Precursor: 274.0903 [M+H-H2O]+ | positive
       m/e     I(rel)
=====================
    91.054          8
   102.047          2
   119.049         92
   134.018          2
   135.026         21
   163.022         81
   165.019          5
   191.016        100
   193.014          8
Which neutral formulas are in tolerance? C10H20F3NOS2 (-0.9 ppm), C15H17NO3S (+2.3 ppm), C11H16F2N3O2P (-4.2 ppm), C12H16ClF2N3O (-4.8 ppm), C12H15F2NO5 (+6.0 ppm); 30 CHNOPSFCl formulas within 10 ppm. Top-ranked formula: C15H17NO3S. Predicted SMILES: Cc1ccc(-c2ccc(C(=O)NCC3(CO)CC3)s2)o1. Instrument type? Bruker timsTOF Pro 2. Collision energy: 40 eV. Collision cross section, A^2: 164.1.
